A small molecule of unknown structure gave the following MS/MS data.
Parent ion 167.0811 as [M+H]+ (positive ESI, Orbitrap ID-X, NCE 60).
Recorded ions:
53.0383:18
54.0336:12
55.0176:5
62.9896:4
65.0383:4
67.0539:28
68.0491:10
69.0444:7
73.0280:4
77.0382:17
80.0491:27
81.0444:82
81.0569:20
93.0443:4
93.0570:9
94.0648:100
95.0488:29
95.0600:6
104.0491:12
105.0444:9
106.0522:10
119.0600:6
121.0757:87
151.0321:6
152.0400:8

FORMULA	C8H10N2O2
GROUPS	carboxylic acid; pyrazole
SMILES	c12[nH]ncc1CCC(C(=O)O)C2
